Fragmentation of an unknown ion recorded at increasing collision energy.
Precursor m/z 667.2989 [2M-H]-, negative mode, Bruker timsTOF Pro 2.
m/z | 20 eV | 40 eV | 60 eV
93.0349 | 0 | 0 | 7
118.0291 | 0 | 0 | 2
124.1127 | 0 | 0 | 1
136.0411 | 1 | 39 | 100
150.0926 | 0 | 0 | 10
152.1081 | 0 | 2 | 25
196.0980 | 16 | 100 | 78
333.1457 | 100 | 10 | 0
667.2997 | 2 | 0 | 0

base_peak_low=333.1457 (C17H21N2O5-); base_peak_high=136.0411 (C7H6NO2-)
- Fragmentation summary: 333.1457 C17H21N2O5-; 196.0980 C10H14NO3-; 152.1081 C9H14NO-; 150.0926 C9H12NO-; 136.0411 C7H6NO2-
- Neutral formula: C17H22N2O5
- Structure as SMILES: CC1CCCN(C(=O)CCOc2ccc(C(N)=O)cc2)C1C(=O)O
